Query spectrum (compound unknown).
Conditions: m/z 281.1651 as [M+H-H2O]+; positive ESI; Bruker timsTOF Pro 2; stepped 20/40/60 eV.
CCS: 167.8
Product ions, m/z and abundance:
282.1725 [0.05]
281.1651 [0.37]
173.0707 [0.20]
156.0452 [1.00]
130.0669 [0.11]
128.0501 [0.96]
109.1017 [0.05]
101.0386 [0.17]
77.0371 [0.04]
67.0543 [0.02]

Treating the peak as [M+H-H2O]+ leaves a neutral of 281.1651 + 17.0033 = 298.1684 Da.
25 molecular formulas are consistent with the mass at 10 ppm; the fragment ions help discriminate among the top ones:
C18H22N2O2 +0.9 ppm, 96%
C8H20F2N8O2 +2.2 ppm, 82%
C11H19FN8O +6.0 ppm, 96%
Fragment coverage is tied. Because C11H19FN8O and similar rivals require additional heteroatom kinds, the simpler C18H22N2O2 is chosen (+0.9 ppm; RDBE 9).
Consistent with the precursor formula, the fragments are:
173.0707 C10H9N2O+, loss of C8H12
156.0452 C10H6NO+, loss of C8H15N
130.0669 C9H8N+, loss of C9H13NO
128.0501 C9H6N+, loss of C9H15NO
109.1017 C8H13+, loss of C10H8N2O
Possible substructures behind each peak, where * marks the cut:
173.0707 *NC(=O)c1cccc2ncccc12
156.0452 *C(=O)c1cccc2ncccc12
130.0669 *c1cccc2ncccc12
128.0501 *c1cccc2ncccc12
Output: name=N-[(1-hydroxycycloheptyl)methyl]quinoline-5-carboxamide; formula=C18H22N2O2; smiles=C(=O)(NCC1(O)CCCCCC1)c1cccc2ncccc12
